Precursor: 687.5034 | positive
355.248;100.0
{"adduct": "[2M+Na]+", "formula": "C19H32N4O", "fragments": "355.248 C19H32N4NaO+", "instrument": "Bruker timsTOF Pro 2", "collision_energy": "20/40/60 eV combined", "ccs": "257.4"}
